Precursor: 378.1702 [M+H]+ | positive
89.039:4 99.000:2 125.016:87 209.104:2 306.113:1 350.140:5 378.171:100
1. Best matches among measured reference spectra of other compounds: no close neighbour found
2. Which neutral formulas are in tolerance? C13H21F2N7O4 (+1.6 ppm), C20H24FNO5 (-2.5 ppm), C9H26ClFN9O2P (+2.5 ppm), C18H24ClN5O2 (+2.8 ppm), C12H29ClFN5O3S (-9.1 ppm); 84 CHNOPSFCl formulas within 10 ppm
3. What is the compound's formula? C18H24ClN5O2
4. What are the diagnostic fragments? 125.016 = chlorobenzyl
5. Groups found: amide, benzene ring, morpholine, aryl chloride
6. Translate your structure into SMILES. CCC1CN(c2nnc(C(=O)NCc3ccc(Cl)cc3)n2CC)CCO1
7. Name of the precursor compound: N-[(4-chlorophenyl)methyl]-4-ethyl-5-(2-ethylmorpholin-4-yl)-4H-1,2,4-triazole-3-carboxamide
8. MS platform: Bruker timsTOF Pro 2
9. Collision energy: 20/40/60 eV combined
10. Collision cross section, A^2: 200.2
